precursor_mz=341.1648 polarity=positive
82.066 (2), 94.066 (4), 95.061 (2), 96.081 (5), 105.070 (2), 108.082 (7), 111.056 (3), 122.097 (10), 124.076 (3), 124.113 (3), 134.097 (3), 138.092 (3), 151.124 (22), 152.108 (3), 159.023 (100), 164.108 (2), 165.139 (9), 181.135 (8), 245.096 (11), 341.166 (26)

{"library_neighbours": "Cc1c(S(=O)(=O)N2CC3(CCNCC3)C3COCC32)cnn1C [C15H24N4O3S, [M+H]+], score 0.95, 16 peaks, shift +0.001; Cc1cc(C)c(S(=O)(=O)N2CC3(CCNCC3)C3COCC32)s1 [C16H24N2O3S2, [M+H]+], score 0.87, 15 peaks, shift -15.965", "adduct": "[M+H]+", "candidate_formulas": "C15H24N4O3S (+1.8 ppm), C20H21FN2O2 (-3.5 ppm), C11H23F2N6O2P (-3.8 ppm), C10H25ClN8OS (+4.3 ppm), C12H26Cl2N6O (+8.8 ppm); 46 CHNOPSFCl formulas within 10 ppm", "formula": "C15H24N4O3S", "fragments": "245.096 C10H17N2O3S+; 181.135 C10H17N2O+; 165.139 C10H17N2+; 151.124 C9H15N2+; 122.097 C8H12N+; 108.082 C7H10N+; 96.081 C6H10N+; 94.066 C6H8N+", "smiles": "Cc1nn(C)cc1S(=O)(=O)N1CC2(CCNCC2)C2COCC21", "instrument": "Bruker timsTOF Pro 2", "collision_energy": "40 eV", "ccs": "184.7"}
